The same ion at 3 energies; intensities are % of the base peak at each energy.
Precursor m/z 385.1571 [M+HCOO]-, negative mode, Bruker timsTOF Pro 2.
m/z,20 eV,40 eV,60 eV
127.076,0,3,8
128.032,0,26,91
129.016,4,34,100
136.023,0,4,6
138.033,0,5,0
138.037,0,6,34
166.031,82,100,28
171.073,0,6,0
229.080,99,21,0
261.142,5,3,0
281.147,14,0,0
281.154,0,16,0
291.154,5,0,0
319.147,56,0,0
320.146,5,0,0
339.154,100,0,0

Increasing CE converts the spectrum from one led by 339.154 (C17H21F2N2O3-) to one led by 129.016 (C6H3F2O-).
Fragments: 339.154 C17H21F2N2O3-; 319.147 C17H20FN2O3-; 281.147 C15H19F2N2O-; 229.080 C10H11F2N2O2-; 166.031 C8H5FNO2-; 129.016 C6H3F2O-
Formula: C17H22F2N2O3
Name: N-[2-(cyclohexylformamido)ethyl]-2-(2,5-difluorophenoxy)acetamide
Smiles: c1(OCC(=O)NCCNC(=O)C2CCCCC2)cc(F)ccc1F
